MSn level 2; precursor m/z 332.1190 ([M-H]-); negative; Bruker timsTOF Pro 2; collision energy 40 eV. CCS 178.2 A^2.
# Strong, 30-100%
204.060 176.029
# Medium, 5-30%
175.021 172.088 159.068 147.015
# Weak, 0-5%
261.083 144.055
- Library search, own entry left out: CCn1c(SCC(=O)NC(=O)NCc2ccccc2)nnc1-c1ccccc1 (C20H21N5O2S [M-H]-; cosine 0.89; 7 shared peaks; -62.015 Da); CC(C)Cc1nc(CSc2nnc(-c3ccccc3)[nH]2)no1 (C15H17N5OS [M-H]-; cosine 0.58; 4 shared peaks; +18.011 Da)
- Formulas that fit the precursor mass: C10H22F2N3O5P (-0.7 ppm), C15H19N5O2S (+1.0 ppm), C9H22Cl2FN7O (+4.8 ppm), C14H21ClF5N (-6.0 ppm), C16H20N3O3P (+6.1 ppm); 55 CHNOPSFCl formulas within 10 ppm
- Best-fit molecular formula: C15H19N5O2S
- Give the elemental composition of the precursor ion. C15H18N5O2S-
- Inferred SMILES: CCNC(=O)NC(=O)CSc1nnc(-c2ccccc2)n1CC
